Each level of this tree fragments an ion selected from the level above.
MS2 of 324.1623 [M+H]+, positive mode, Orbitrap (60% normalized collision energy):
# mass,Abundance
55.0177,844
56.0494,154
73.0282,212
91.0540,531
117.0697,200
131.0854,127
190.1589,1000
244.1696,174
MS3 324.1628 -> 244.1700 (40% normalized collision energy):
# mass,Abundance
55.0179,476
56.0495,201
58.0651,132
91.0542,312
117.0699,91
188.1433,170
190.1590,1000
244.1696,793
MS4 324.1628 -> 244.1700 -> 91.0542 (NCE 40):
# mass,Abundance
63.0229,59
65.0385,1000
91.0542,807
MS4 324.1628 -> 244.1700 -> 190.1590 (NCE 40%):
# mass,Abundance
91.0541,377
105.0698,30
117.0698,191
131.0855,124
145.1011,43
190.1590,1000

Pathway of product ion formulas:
C17H26NO3S+ -(CH4O2S)-> C16H22NO+ -(C9H15NO)-> C7H7+
C17H26NO3S+ -(CH4O2S)-> C16H22NO+ -(C3H2O)-> C13H20N+
1. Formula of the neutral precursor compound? C17H25NO3S
2. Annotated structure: C1CN(C(=O)CCS(C)(=O)=O)CCC1CCc1ccccc1
